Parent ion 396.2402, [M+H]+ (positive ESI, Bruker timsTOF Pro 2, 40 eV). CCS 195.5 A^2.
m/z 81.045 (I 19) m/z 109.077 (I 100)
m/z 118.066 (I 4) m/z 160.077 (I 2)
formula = C22H29N5O2
rdbe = 11
smiles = CCn1cc(CN2CCCN(C(=O)C3Cc4ccccc4N3C(C)=O)CC2)cn1
